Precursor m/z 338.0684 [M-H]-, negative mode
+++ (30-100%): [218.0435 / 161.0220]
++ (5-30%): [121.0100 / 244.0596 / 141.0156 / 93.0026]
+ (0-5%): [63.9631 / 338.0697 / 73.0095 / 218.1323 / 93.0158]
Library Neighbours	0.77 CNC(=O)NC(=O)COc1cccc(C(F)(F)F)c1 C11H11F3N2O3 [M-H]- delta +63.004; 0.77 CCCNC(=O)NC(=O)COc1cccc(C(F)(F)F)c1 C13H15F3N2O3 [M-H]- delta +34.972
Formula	C13H16F3NO4S
Fragments	218.0435 C9H7F3NO2-, 161.0220 C7H4F3O-, 121.0100 C7H2FO-
Rdbe	5
Groups	amide, sulfone, phenol, benzene ring, trifluoromethyl
Smiles	CCS(=O)(=O)CCN(C)C(=O)c1ccc(C(F)(F)F)cc1O
Instrument	Bruker timsTOF Pro 2
Collision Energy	stepped 20/40/60 eV
Ccs	167.6
